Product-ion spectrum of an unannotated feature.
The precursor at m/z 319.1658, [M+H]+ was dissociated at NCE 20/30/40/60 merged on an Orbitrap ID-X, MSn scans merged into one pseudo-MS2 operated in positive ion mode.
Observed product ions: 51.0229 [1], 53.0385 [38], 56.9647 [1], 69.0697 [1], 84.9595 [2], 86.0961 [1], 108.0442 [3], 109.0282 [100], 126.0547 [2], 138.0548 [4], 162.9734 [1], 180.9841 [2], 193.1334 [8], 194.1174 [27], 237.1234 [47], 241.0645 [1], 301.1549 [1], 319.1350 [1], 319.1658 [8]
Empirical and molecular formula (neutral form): C17H22N2O4. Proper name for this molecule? N-{2,2-dimethyl-3-[(5-methyl-2-furoyl)amino]propyl}-5-methyl-2-furamide. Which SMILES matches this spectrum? Cc1ccc(C(=O)NCC(C)(C)CNC(=O)c2ccc(C)o2)o1.
